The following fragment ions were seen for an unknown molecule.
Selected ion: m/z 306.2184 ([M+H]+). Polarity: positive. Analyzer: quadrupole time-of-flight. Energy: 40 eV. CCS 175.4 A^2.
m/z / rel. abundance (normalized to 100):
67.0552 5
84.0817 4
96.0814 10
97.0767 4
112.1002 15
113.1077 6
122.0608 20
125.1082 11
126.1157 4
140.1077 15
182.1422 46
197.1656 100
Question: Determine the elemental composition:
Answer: C17H27N3O2
Question: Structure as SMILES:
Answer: CC1CN(C2CCOCC2)CCN1Cc1ncc(C2CC2)o1
